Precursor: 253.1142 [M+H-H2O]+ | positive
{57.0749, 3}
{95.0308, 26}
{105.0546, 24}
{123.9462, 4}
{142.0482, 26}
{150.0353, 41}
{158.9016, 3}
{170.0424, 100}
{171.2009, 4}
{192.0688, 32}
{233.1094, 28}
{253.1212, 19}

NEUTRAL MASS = 270.1180
FORMULA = C13H16F2N2O2
PRECURSOR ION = C13H15F2N2O+
SMILES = CC1(O)CC(NC(=O)c2ccc(C(C)(F)F)nc2)C1
INSTRUMENT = Bruker timsTOF Pro 2
COLLISION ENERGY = 20/40/60 eV combined
